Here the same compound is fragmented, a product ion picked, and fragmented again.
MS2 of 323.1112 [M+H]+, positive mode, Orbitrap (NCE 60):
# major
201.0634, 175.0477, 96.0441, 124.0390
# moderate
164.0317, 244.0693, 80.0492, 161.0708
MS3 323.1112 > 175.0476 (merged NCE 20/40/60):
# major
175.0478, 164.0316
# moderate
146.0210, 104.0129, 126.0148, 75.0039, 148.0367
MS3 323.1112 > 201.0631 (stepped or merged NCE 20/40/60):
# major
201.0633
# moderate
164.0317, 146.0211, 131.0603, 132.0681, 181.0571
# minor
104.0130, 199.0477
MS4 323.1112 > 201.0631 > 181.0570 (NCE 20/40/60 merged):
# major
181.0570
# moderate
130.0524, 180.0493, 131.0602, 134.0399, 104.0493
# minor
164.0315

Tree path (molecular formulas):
C15H14F3N4O+ -(C8H8N2O)-> C7H6F3N2+
C15H14F3N4O+ -(C6H6N2O)-> C9H8F3N2+ -(FH)-> C9H7F2N2+
Candidate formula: C15H13F3N4O. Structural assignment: O=C(NC1CN(c2cc(C(F)(F)F)ccn2)C1)c1ccccn1.
